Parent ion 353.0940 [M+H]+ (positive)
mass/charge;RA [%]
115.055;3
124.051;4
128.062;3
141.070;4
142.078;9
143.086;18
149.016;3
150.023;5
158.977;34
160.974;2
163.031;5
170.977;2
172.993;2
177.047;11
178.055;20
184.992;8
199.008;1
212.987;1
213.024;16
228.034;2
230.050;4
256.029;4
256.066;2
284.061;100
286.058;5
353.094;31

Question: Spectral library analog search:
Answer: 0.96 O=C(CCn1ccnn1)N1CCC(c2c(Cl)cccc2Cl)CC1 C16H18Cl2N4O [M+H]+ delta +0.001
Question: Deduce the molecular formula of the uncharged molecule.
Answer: C16H18Cl2N4O
Question: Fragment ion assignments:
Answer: 284.061 C14H16Cl2NO+, 213.024 C11H11Cl2+, 184.992 C9H7Cl2+, 178.055 C11H11Cl+, 177.047 C11H10Cl+, 158.977 C7H5Cl2+, 143.086 C11H11+, 142.078 C11H10+
Question: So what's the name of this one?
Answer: 1-[4-(2,6-dichlorophenyl)piperidin-1-yl]-3-(1H-1,2,4-triazol-1-yl)propan-1-one
Question: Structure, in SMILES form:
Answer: O=C(CCn1cncn1)N1CCC(c2c(Cl)cccc2Cl)CC1
Question: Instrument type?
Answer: Bruker timsTOF Pro 2
Question: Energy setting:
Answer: 20/40/60 eV combined
Question: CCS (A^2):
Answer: 184.8
